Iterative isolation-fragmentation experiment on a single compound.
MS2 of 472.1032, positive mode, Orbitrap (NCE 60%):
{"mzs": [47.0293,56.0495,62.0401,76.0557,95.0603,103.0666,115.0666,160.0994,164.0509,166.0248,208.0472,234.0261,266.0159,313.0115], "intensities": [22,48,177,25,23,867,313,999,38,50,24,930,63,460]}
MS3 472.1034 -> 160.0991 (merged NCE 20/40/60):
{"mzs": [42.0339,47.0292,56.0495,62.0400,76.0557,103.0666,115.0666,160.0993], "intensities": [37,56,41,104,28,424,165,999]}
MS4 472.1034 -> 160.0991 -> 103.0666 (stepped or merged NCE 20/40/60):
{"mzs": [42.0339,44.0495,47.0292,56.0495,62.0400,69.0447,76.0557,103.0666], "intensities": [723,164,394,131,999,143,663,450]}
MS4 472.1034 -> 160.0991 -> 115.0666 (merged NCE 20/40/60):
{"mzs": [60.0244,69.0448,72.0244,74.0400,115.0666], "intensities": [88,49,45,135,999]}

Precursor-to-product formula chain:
C17H20F2N7O3S2+ -(C12H9FN2O3S2)-> C5H11FN5+ -(CH3N3)-> C4H8FN2+
C17H20F2N7O3S2+ -(C12H9FN2O3S2)-> C5H11FN5+ -(H3N3)-> C5H8FN2+
{"adduct": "[M+H]+", "formula": "C17H19F2N7O3S2", "name": "NVP-QAV-572", "smiles": "Cc1nc(NC(=O)NCCc2nnn(CCF)n2)sc1-c1ccc(S(C)(=O)=O)c(F)c1"}
